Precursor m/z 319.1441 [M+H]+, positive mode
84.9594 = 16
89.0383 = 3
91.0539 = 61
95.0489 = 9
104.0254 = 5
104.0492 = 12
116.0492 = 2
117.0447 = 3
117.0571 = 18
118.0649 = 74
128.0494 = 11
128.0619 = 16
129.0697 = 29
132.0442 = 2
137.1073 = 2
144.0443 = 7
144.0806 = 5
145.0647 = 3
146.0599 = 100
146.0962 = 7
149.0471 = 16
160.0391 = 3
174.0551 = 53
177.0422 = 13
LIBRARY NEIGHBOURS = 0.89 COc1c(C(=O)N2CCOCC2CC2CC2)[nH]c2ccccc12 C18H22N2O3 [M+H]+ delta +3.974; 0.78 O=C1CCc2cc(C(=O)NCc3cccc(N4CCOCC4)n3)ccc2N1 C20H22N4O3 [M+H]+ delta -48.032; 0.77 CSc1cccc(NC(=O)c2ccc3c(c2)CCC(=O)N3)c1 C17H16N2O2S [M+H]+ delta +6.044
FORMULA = C20H18N2O2
PRECURSOR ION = C20H19N2O2+
FRAGMENTS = 174.0551 C10H8NO2+, 146.0599 C9H8NO+, 118.0649 C8H8N+
SMILES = COc1c(C(=O)N2CC=C(c3ccccc3)C2)[nH]c2ccccc12
INSTRUMENT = Orbitrap ID-X
COLLISION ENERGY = 60% (normalized)
